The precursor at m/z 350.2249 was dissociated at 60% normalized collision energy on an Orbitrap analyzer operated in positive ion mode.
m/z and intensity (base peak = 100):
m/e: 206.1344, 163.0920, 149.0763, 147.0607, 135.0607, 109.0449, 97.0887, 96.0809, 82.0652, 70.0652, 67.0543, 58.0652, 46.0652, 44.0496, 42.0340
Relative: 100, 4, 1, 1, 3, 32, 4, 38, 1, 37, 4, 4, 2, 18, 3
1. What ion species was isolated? [M+H]+
2. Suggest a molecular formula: C19H28FN3O2
3. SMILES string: CC(NC(=O)CN1CCC(Cc2cccc(F)c2)CC1)C(=O)N(C)C
